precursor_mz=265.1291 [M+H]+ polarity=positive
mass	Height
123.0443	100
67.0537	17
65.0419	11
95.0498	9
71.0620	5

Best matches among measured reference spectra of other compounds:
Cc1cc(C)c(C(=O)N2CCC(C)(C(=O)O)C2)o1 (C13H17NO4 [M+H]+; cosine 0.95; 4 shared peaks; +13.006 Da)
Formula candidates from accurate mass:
C12H16N4O3 (-1.6 ppm), C10H15F3N4O (+7.7 ppm), C10H21N2O4P (-7.8 ppm); 13 CHNOPSFCl formulas within 10 ppm
What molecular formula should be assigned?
C12H16N4O3
Product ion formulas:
123.0443 C7H7O2+, 95.0498 C6H7O+, 67.0537 C5H7+
Substructure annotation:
amide; furan
Deduced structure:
Cc1coc(C)c1C(=O)NCc1nc(N(C)C)no1
MS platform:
Bruker timsTOF Pro 2
Energy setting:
60 eV
CCS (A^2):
158.9
